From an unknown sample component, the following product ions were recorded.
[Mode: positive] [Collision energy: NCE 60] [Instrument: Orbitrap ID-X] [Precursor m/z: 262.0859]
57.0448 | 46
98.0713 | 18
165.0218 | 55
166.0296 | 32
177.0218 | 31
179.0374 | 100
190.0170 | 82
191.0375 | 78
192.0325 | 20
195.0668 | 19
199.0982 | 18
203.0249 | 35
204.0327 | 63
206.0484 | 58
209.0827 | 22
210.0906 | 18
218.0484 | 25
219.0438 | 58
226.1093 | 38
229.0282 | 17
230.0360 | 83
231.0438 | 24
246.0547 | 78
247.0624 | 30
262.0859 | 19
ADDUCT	[M+H]+
FORMULA	C12H12ClN5
SMILES	Cn1ncc(-c2nc3cc(Cl)ccc3n2C)c1N
NAME	4-(5-chloro-1-methyl-1H-1,3-benzodiazol-2-yl)-1-methyl-1H-pyrazol-5-amine
